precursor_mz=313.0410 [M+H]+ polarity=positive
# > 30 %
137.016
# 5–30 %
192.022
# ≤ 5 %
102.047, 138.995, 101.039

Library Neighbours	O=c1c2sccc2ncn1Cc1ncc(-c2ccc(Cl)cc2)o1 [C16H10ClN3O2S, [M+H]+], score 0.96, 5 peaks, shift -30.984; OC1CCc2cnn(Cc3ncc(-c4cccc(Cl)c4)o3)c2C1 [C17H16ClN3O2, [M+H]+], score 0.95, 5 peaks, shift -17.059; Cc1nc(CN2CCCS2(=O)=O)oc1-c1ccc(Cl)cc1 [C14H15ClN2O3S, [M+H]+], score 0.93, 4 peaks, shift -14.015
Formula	C13H13ClN2O3S
Smiles	O=S1(=O)CCCN1Cc1ncc(-c2ccc(Cl)cc2)o1
Instrument	Bruker timsTOF Pro 2
Collision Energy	40 eV
Ccs	250.7
